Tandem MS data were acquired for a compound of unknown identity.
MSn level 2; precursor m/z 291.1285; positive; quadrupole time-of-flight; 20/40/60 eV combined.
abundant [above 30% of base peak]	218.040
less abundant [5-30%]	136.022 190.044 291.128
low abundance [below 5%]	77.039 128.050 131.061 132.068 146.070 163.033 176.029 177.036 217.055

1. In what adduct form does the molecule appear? [M+H]+
2. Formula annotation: C14H18N4OS
3. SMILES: CC(C)CNC(=O)CSc1nncn1-c1ccccc1
4. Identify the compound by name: N-(2-methylpropyl)-2-[(4-phenyl-4H-1,2,4-triazol-3-yl)sulfanyl]acetamide
